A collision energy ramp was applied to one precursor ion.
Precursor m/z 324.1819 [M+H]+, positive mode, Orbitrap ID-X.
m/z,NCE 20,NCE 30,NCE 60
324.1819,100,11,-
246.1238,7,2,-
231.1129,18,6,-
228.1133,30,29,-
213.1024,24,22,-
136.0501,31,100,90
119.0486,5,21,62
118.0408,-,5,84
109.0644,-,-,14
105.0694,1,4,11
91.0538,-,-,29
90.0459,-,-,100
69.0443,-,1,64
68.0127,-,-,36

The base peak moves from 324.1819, C18H22N5O+, at the lowest energy to 90.0459, C7H6+, at the highest.
Q: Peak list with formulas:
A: 228.1133 C13H14N3O+, 213.1024 C13H13N2O+, 136.0501 C6H6N3O+, 119.0486 C8H7O+, 91.0538 C7H7+, 90.0459 C7H6+
Q: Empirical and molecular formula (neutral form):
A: C18H21N5O
Q: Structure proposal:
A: Cc1cc(C)n(Cc2cccc(C(=O)Nc3c(C)n[nH]c3C)c2)n1
